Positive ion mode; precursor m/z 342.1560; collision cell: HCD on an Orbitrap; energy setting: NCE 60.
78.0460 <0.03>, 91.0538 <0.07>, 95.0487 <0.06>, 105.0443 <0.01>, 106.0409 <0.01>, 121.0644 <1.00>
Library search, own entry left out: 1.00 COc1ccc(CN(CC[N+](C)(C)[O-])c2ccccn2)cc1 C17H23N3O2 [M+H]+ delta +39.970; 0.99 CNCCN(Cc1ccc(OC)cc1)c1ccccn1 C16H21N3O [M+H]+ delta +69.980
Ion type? [M+H]+
Predicted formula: C17H19N5O3
Which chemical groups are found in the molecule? amide; methoxy; benzene ring
Structure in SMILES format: COc1ccc(Cn2nnc(C(=O)NCc3cc(C)on3)c2C)cc1
